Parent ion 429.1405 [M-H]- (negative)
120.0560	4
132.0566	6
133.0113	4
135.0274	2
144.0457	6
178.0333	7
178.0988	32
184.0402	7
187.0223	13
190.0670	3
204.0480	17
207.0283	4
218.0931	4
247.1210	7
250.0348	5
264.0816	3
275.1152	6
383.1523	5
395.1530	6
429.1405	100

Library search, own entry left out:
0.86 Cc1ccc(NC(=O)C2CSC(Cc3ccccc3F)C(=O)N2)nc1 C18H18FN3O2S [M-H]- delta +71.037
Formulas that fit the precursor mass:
C21H23FN4O3S (+0.7 ppm), C16H30O11S (-7.2 ppm), C13H25Cl2F5N6 (+9.3 ppm); 214 CHNOPSFCl formulas within 10 ppm
Which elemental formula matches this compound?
C21H23FN4O3S
What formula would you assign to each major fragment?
204.0480 C11H10NOS-; 187.0223 C11H7OS-; 184.0402 C11H6NO2-; 178.0988 C9H12N3O-; 178.0333 C9H8NOS-
Identify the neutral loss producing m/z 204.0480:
C10H12FN3O2
SMILES:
O=C(Nc1ccc(N2CCOCC2)cn1)C1CSC(Cc2ccccc2F)C(=O)N1
Which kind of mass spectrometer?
Bruker timsTOF Pro 2
Collision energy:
stepped 20/40/60 eV
CCS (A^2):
215.4
